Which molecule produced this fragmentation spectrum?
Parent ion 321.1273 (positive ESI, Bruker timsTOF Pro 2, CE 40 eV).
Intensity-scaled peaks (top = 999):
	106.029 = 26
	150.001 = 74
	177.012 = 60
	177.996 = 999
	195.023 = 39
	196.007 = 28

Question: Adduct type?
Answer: [M+H]+
Question: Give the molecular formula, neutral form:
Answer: C16H20N2O3S
Question: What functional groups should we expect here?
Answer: amide, furan, thiazole
Question: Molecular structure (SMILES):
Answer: CC(C)N(C(=O)c1csc(-c2ccoc2)n1)C1CCOCC1
